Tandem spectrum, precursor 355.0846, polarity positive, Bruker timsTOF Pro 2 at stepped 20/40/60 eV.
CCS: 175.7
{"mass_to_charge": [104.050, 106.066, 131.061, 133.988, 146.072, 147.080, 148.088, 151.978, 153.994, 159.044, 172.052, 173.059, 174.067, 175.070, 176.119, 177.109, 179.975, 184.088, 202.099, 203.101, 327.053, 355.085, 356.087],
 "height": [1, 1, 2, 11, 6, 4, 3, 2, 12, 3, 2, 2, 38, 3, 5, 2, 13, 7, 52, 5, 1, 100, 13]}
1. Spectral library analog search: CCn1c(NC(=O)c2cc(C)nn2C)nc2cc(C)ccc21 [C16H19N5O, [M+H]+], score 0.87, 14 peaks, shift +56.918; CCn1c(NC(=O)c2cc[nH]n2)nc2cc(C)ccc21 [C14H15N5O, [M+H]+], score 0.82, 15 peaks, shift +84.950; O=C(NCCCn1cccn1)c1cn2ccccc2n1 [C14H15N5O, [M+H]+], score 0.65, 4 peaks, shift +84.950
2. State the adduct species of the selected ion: [M+H]+
3. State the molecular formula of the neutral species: C15H13F3N4OS
4. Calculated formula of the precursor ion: C15H14F3N4OS+
5. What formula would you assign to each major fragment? 202.099 C11H12N3O+; 176.119 C10H14N3+; 174.067 C9H8N3O+; 153.994 C4H3F3NS+
6. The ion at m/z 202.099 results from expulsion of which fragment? C4H2F3NS
7. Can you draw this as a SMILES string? CCn1c(NC(=O)c2csc(C(F)(F)F)n2)nc2cc(C)ccc21
